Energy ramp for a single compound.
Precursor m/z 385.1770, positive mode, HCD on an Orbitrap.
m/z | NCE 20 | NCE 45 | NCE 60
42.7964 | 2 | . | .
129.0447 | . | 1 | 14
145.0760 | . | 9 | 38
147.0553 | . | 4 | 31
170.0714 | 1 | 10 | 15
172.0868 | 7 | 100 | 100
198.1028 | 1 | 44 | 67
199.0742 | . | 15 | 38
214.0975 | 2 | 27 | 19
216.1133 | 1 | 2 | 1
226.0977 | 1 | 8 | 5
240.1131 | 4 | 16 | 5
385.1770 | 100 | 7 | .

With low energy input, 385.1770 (C22H21N6O+) is the prominent product ion; with high energy input, 172.0868 (C10H10N3+) is.
Which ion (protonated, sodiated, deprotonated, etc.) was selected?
[M+H]+
Top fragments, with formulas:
240.1131 C14H14N3O+; 214.0975 C12H12N3O+; 199.0742 C11H9N3O+; 198.1028 C12H12N3+; 172.0868 C10H10N3+; 170.0714 C10H8N3+; 147.0553 C8H7N2O+; 145.0760 C9H9N2+
Formula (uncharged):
C22H20N6O
Putative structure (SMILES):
N1(c2cc(=O)[nH]nc2-c2ccccc2)CCN(c2cnc3ccccc3n2)CC1
